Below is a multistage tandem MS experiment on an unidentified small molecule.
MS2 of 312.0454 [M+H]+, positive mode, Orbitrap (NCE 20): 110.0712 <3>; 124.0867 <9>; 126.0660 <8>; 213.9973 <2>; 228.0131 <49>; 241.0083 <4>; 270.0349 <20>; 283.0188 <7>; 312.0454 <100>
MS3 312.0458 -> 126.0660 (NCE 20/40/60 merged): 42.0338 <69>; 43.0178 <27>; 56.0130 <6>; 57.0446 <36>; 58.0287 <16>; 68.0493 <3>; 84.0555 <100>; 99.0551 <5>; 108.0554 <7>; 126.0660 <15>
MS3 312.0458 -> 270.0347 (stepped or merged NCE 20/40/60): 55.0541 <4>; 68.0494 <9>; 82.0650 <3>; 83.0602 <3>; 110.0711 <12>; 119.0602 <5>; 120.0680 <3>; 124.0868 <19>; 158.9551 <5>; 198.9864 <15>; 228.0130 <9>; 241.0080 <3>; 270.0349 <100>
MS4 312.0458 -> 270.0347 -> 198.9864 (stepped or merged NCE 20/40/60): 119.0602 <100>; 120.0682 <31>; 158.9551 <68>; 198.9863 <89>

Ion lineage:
C11H15BrN5O+ -(C6H7BrN2)-> C5H8N3O+
C11H15BrN5O+ -(C2H2O)-> C9H13BrN5+ -(C2H5N3)-> C7H8BrN2+
formula: C11H14BrN5O
smiles: Cc1nc(CN2CC(Cn3cc(Br)cn3)C2)no1
